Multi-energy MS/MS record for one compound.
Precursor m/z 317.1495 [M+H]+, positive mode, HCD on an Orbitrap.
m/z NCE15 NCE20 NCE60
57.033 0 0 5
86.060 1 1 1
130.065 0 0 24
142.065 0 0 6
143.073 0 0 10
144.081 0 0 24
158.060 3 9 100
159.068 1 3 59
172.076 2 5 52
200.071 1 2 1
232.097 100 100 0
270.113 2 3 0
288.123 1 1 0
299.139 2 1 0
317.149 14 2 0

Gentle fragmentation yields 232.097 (C13H14NO3+) as the main ion, while stronger fragmentation makes 158.060 (C10H8NO+) the main ion.
{"fragments": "232.097 C13H14NO3+; 172.076 C11H10NO+; 159.068 C10H9NO+; 158.060 C10H8NO+; 144.081 C10H10N+; 130.065 C9H8N+", "formula": "C17H20N2O4", "smiles": "COC(=O)COc1ccc(NC(=O)C(C)CN)c2ccccc12", "name": "methyl 2-{[4-(3-amino-2-methylpropanamido)naphthalen-1-yl]oxy}acetate"}
